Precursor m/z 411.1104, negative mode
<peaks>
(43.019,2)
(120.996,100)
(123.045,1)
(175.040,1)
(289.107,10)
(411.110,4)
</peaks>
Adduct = [M-H]-
Candidate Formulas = C17H30Cl2N2OS2 (0.0 ppm), C10H23F3N6O4S2 (+0.6 ppm), C19H23F2N2O2PS (-2.2 ppm), C19H24O8S (-3.7 ppm), C10H26FN4O8PS (-3.9 ppm); 110 CHNOPSFCl formulas within 5 ppm
Formula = C19H24O8S
Fragments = 289.107 C16H17O5-; 120.996 C3H5O3S-
Class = Phenylpropanoids and polyketides / Macrolides and analogues
Groups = carboxylic acid; lactone; ketone; phenol; alcohol; thioether; benzene ring
Smiles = CC1CCCC(SCC(O)C(=O)O)CC(=O)c2c(O)cc(O)cc2CC(=O)O1
Name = Sumalarin C
Reported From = Penicillium sumatraense
Instrument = Orbitrap ID-X, MSn scans merged into one pseudo-MS2
Collision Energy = merged NCE 15/20/40/60
